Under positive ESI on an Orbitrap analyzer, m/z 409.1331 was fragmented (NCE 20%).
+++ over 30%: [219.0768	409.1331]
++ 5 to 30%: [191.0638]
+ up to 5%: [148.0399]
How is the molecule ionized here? [M+H]+. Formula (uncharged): C21H20N4O3S. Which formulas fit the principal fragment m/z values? 219.0768 C11H11N2O3+; 191.0638 C10H11N2S+. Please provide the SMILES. O=C(Cn1c(=O)oc2ccccc21)NCCn1nc(-c2cccs2)cc1C1CC1.
